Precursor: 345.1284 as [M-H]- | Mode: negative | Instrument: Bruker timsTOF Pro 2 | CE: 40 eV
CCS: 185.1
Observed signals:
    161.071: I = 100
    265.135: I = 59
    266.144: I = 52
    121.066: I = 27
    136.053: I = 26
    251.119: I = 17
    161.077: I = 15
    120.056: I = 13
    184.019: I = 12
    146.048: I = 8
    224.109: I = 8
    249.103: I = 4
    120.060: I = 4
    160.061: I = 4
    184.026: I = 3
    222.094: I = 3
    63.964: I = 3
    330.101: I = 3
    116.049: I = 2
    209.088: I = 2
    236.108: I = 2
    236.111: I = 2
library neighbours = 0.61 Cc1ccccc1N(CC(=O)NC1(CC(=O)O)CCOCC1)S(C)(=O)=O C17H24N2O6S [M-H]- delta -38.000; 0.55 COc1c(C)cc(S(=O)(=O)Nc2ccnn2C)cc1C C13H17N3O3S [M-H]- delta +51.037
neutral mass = 346.1351
candidate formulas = C18H22N2O3S (+1.6 ppm), C11H16F6N6 (+4.7 ppm), C10H27ClN6OS2 (-5.6 ppm), C14H24ClN4O2P (+9.1 ppm); 79 CHNOPSFCl formulas within 10 ppm
formula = C18H22N2O3S
fragments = 121.066 C8H9O-, 120.056 C8H8O-
rdbe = 9
smiles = COc1c(C)cc(S(=O)(=O)Nc2cccc3c2CN(C)C3)cc1C
name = 4-methoxy-3,5-dimethyl-N-(2-methyl-2,3-dihydro-1H-isoindol-4-yl)benzene-1-sulfonamide
